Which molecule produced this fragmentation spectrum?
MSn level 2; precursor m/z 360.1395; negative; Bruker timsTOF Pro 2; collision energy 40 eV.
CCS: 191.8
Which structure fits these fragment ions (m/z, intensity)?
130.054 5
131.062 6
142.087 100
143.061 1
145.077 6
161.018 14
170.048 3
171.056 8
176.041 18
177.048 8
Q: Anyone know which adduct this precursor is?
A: [M-H]-
Q: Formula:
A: C18H23N3O3S
Q: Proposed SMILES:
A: CSCc1nc2ccccc2n1CC(=O)NC1(C(=O)O)CCCCC1
